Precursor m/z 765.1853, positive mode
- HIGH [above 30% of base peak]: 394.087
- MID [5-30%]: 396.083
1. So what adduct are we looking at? [2M+Na]+
2. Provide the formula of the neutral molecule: C15H21N3O4S2
3. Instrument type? Bruker timsTOF Pro 2
4. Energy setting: 20 eV
5. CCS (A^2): 266.9
